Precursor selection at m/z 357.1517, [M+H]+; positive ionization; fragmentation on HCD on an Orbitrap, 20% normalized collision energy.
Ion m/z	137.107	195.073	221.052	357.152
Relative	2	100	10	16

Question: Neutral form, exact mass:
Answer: 356.1449
Question: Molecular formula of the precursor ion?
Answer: C19H19F2N4O+
Question: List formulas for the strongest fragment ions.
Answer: 221.052 C11H7F2N2O+, 195.073 C10H9F2N2+
Question: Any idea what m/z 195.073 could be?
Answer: C10H9F2N2+
Question: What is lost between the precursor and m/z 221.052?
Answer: C8H12N2
Question: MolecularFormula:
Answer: C19H18F2N4O
Question: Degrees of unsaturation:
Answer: 12
Question: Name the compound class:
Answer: Quinolines and derivatives / Haloquinolines
Question: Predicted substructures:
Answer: aniline nitrogen, urea, benzene ring, pyridine, aryl fluoride
Question: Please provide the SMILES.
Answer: Cc1cc(NC(=O)Nc2ccc(N(C)C)cc2)c2cc(F)cc(F)c2n1
